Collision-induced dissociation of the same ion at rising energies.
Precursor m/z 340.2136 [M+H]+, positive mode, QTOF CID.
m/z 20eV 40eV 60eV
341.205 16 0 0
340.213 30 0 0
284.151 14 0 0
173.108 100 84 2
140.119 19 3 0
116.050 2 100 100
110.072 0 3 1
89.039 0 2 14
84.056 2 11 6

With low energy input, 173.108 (C11H13N2+) is the prominent product ion; with high energy input, 116.050 (C8H6N+) is.
FRAGMENTS	284.151 C15H18N5O+; 173.108 C11H13N2+; 140.119 C7H14N3+; 116.050 C8H6N+; 89.039 C7H5+; 84.056 C3H6N3+
FORMULA	C19H25N5O
SMILES	CCC(C)n1nccc1NC(=O)C(C)N(C)Cc1cccc(C#N)c1
